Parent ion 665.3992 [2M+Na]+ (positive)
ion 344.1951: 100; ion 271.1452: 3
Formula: C17H27N3O3
Assign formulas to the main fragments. 344.1951 C17H27N3NaO3+
Instrument: Bruker timsTOF Pro 2
Energy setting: 60 eV
Collision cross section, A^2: 239.0
